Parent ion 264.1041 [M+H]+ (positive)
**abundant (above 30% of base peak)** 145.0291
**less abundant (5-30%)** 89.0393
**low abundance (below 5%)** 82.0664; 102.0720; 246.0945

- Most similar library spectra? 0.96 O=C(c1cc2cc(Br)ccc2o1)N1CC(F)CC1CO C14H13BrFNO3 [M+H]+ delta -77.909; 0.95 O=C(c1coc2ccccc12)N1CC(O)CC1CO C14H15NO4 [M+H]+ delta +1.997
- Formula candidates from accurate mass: C11H15F2NO4 (-0.3 ppm), C14H14FNO3 (+4.0 ppm), C12H11F2N5 (-5.4 ppm), C17H13NO2 (+8.3 ppm), C9H14F5NO2 (+8.9 ppm); 20 CHNOPSFCl formulas within 10 ppm
- What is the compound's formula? C14H14FNO3
- Which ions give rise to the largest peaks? 89.0393 C4H6FO+
- Proposed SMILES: O=C(c1cc2ccccc2o1)N1CC(F)CC1CO
- MS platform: Bruker timsTOF Pro 2
- Collision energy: 40 eV
